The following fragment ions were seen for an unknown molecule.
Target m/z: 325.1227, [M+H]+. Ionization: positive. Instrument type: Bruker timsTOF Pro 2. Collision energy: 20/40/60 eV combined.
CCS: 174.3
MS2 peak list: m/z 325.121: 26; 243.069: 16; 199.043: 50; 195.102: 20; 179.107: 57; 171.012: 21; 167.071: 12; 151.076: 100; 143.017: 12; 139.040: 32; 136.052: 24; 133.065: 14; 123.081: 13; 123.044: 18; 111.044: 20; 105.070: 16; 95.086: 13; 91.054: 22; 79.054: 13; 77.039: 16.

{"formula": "C15H20N2O4S", "smiles": "CCOc1cc(S(=O)(=O)n2ccnc2C)c(OCC)cc1C"}
